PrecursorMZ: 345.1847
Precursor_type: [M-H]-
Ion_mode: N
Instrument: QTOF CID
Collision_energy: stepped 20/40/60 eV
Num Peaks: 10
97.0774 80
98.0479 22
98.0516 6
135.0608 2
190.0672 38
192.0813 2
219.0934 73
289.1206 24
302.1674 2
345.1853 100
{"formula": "C17H23FN6O", "fragments": "219.0934 C12H12FN2O-, 190.0672 C11H9FNO-, 97.0774 C5H9N2-", "smiles": "CCCCn1nnnc1CNC(=O)NCC1(c2cccc(F)c2)CC1"}
